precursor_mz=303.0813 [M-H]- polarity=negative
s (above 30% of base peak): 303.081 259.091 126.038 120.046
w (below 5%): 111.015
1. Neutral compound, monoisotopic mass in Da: 304.0882
2. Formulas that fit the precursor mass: C15H13F5O (-0.3 ppm), C15H16N2O3S (+1.4 ppm), C10H23Cl2N2O2P (+3.8 ppm), C12H18Cl2N4O (+9.2 ppm), C13H15F3N2OS (+9.4 ppm); 60 CHNOPSFCl formulas within 10 ppm
3. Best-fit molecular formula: C15H16N2O3S
4. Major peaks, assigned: 259.091 C14H15N2OS-; 126.038 C6H8NS-; 120.046 C7H6NO-
5. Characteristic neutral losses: CO2 (carbon dioxide) to 259.091
6. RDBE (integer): 9
7. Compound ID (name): 3-{[2-(2,4-dimethyl-1,3-thiazol-5-yl)ethyl]carbamoyl}benzoic acid
8. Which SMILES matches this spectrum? Cc1nc(C)c(CCNC(=O)c2cccc(C(=O)O)c2)s1
9. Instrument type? Bruker timsTOF Pro 2
10. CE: 20 eV
11. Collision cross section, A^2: 176.4
